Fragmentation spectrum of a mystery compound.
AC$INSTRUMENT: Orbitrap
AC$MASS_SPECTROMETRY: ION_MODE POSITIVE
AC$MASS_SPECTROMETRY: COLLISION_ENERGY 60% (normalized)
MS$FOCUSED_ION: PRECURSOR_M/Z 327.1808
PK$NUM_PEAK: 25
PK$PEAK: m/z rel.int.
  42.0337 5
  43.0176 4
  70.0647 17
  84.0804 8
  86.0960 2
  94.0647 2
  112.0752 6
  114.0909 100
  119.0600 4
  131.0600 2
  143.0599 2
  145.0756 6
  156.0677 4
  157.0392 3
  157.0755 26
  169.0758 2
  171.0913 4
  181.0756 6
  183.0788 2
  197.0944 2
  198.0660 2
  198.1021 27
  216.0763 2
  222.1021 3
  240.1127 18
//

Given [M+H]+, one obtains M = 327.1808 - 1.0073 = 326.1735 Da.
Neutral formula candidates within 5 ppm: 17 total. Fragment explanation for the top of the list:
C10H26N6O4S -0.3 ppm, 66%
C18H22N4O2 -2.3 ppm, 100%
C11H19FN10O +2.4 ppm, 97%
C9H24FN8O2P -2.6 ppm, 91%
Final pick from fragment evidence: C18H22N4O2, at -2.3 ppm, RDBE 10.
Key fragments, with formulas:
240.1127 C14H14N3O+, loss of morpholine (C4H9NO)
198.1021 C12H12N3+, loss of C6H11NO2
181.0756 C12H9N2+, loss of C6H14N2O2
114.0909 C6H12NO+, loss of C12H11N3O
112.0752 C6H10NO+, loss of C12H13N3O
84.0804 C5H10N+, loss of C13H13N3O2
70.0647 C4H8N+, loss of C14H15N3O2
Bond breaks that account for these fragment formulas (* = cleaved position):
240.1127 *CCn1c2ccccc2n2nc(C)c(C(C)=O)c12
198.1021 *CCn1c2ccccc2n2nc(C)c(*)c12
114.0909 *CCN1CCOCC1
112.0752 *CCN1CCOCC1
Final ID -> CC(=O)c1c(C)nn2c3ccccc3n(CCN3CCOCC3)c12 | C18H22N4O2
